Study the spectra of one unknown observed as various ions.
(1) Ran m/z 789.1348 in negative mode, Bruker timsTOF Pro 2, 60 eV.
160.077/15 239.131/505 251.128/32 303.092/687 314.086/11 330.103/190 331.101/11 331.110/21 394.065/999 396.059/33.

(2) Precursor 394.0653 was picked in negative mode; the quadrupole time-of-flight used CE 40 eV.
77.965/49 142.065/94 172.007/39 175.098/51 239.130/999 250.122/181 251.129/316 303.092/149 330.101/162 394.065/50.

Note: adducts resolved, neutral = 395.0710 from 789.1348 as [2M-H]-; 395.0726 from 394.0653 as [M-H]-.
Formula: C15H17N5O4S2
Fragments: from the [M-H]- precursor, 303.092 C14H15N4O2S-; 175.098 C9H11N4-; 77.965 NO2S-
Name: N1-[3-(propan-2-yl)-[1,2,4]triazolo[4,3-a]pyridin-6-yl]benzene-1,4-disulfonamide
Smiles: CC(C)c1nnc2ccc(NS(=O)(=O)c3ccc(S(N)(=O)=O)cc3)cn12
